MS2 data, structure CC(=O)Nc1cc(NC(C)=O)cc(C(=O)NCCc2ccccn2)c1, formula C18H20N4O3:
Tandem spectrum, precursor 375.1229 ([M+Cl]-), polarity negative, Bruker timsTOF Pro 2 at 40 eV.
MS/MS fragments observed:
92.050 12 C6H6N-
149.072 21 C8H9N2O-
191.083 38 C10H11N2O2-
194.983 4
246.084 10
297.134 19 C16H17N4O2-
339.146 100 C18H19N4O3-
340.158 11
Collision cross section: 205.2
